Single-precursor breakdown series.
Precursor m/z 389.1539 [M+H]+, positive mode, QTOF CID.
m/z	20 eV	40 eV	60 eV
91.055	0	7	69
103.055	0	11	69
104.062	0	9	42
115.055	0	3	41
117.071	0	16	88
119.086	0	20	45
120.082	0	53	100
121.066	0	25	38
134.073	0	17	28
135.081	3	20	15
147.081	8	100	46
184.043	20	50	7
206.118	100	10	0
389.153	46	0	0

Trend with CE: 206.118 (C12H16NO2+) dominant early, 120.082 (C8H10N+) dominant late.
Formula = C20H24N2O4S
Smiles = CC(c1ccc(S(N)(=O)=O)cc1)N(C)C(=O)COc1ccc2c(c1)CCC2
